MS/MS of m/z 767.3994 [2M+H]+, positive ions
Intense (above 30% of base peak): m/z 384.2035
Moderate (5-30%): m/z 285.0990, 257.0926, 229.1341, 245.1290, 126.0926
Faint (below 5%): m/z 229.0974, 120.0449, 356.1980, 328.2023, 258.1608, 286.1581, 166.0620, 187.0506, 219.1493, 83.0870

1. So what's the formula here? C20H25N5O3
2. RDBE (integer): 11
3. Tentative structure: C1CN(C(=O)c2ccc(NC(=O)c3cn(C4CCOC4)nn3)cc2)CCC1C
4. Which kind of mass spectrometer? Bruker timsTOF Pro 2
5. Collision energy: 60 eV
6. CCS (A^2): 290.3
